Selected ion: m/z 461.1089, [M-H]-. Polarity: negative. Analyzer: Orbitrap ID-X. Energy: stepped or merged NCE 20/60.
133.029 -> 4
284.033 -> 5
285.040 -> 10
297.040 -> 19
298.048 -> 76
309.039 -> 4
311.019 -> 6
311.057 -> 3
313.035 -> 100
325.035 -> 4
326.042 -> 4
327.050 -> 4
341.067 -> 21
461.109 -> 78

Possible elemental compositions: C22H22O11 (-0.1 ppm), C16H15FN10O6 (+0.4 ppm), C11H21ClF6N8OS (+2.2 ppm); 179 CHNOPSFCl formulas within 5 ppm
Empirical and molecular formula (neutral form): C22H22O11
Name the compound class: Phenylpropanoids and polyketides / Flavonoids
Structure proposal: COc1cc2oc(-c3ccc(O)c(O)c3)cc(=O)c2c(O)c1C1OC(CO)C(O)C(O)C1O
Proposed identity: Swertiajaponin
